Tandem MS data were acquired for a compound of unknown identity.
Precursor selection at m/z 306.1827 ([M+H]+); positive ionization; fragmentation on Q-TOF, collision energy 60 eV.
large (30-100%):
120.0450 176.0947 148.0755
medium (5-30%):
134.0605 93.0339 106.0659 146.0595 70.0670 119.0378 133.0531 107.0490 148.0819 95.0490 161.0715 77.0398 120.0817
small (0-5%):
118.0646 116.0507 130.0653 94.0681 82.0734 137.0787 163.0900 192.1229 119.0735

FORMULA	C16H23N3O3
SMILES	O=C(CN1CCN(c2ccccc2O)CC1)N1CCOCC1
NAME	2-[4-(2-hydroxyphenyl)piperazin-1-yl]-1-(morpholin-4-yl)ethan-1-one
